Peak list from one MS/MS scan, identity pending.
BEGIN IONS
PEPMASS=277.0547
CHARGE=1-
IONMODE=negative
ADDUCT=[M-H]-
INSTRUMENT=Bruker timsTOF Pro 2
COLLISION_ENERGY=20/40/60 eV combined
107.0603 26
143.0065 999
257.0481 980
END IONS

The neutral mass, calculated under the [M-H]- assumption, is 277.0547 + 1.0073 = 278.0620 Da.
Accurate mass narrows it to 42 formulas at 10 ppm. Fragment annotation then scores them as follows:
C14H12ClFN2O -0.9 ppm, 100%
C12H8F2N4O2 +1.6 ppm, 100%
C7H11F5N4S -1.7 ppm, 100%
NOTE: C14H12ClFN2O and C12H8F2N4O2 tie on coverage -> reporting C14H12ClFN2O (-0.9 ppm, RDBE 9)
Explaining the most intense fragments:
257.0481 C14H10ClN2O-, loss of hydrogen fluoride (FH)
143.0065 C7H5ClF-, loss of C7H6N2O
Structure: Cc1ncccc1NC(=O)Cc1cccc(Cl)c1F (C14H12ClFN2O).
